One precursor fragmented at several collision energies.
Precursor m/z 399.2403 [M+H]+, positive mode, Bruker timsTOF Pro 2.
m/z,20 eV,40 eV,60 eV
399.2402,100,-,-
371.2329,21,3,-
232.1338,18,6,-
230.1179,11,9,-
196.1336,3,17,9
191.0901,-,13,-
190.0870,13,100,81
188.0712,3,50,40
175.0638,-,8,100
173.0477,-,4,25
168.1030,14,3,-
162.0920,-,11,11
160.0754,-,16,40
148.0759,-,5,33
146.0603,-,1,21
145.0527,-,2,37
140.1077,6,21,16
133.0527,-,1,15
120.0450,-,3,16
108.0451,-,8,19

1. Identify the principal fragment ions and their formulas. 168.1030 C9H14NO2+; 148.0759 C9H10NO+; 145.0527 C7H5N4+; 140.1077 C8H14NO+; 133.0527 C6H5N4+; 120.0450 C7H6NO+; 108.0451 C6H6NO+
2. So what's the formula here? C22H30N4O3
3. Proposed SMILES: CCc1c(C(=O)N2CC3CCCC(C2)C3O)nnn1-c1ccc(OC(C)C)cc1
